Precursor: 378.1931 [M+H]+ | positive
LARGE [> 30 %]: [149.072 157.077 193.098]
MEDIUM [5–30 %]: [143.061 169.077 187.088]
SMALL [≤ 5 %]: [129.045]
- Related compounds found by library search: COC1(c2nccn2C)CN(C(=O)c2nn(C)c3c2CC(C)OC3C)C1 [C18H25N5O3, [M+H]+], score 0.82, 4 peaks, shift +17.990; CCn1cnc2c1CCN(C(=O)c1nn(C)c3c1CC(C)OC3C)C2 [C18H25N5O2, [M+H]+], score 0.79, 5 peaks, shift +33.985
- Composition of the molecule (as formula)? C21H23N5O2
- Peak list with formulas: 193.098 C10H13N2O2+, 157.077 C10H9N2+, 149.072 C8H9N2O+
- Give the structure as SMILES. c12ccccc1ncc(C1CN(C(=O)c3nn(C)c4c3CC(C)OC4C)C1)n2
- Instrument: Bruker timsTOF Pro 2
- Energy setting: 40 eV
- Collision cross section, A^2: 196.4
